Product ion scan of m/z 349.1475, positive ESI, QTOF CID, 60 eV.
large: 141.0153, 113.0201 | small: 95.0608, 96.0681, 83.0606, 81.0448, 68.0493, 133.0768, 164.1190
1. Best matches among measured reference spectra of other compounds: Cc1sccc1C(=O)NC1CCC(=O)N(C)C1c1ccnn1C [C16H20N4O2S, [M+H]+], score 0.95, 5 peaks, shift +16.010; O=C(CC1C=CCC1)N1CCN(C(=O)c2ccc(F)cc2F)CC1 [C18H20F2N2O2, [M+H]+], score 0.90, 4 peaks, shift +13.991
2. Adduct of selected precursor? [M+H]+
3. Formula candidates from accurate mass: C14H27F3O2S2 (-0.7 ppm), C17H18F2N4O2 (+1.3 ppm), C20H20N4S (-1.9 ppm), C14H19F3N4O3 (-2.0 ppm); 74 CHNOPSFCl formulas within 10 ppm
4. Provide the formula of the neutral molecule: C17H18F2N4O2
5. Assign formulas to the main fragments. 141.0153 C7H3F2O+; 113.0201 C6H3F2+; 95.0608 C5H7N2+
6. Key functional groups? amide, lactam, benzene ring, pyrazole, aryl fluoride
7. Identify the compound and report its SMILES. CN1C(=O)CCC(NC(=O)c2c(F)cccc2F)C1c1ccnn1C
